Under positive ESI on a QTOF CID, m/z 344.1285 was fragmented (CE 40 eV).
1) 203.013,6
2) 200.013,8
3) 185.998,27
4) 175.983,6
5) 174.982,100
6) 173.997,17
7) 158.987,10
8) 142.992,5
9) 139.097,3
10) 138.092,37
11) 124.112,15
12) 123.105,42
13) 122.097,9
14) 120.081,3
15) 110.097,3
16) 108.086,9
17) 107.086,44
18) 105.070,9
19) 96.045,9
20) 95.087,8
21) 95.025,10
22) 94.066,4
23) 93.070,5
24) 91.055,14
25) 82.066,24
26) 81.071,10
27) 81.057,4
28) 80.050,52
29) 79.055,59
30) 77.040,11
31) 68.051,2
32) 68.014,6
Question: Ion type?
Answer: [M+H]+
Question: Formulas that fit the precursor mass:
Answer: C14H18F5NO3 (+1.6 ppm), C20H19F2NS (+1.7 ppm), C14H21N3O5S (+3.0 ppm), C11H23Cl2N5O3 (+10.0 ppm); 67 CHNOPSFCl formulas within 10 ppm
Question: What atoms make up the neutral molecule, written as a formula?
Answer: C14H21N3O5S
Question: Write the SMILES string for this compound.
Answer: CCOC(=O)c1cn[nH]c1S(=O)(=O)N1CCC2CCC(O)C1C2
